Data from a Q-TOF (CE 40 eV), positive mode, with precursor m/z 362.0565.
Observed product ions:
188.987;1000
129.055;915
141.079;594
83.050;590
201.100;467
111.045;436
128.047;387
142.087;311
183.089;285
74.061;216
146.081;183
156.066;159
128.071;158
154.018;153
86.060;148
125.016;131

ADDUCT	[M+H]+
CANDIDATE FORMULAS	C22H7N3O3 (+1.3 ppm), C15H17Cl2NO5 (+2.3 ppm), C19H14ClF2NS (-3.1 ppm), C18H13ClFNO4 (-6.9 ppm); 130 CHNOPSFCl formulas within 10 ppm
FORMULA	C15H17Cl2NO5
GROUPS	carboxylic acid; amide; benzene ring; aryl chloride
SMILES	c1cc(Cl)cc(Cl)c1OC(C)C(=O)NC1(CC(=O)O)CCOC1
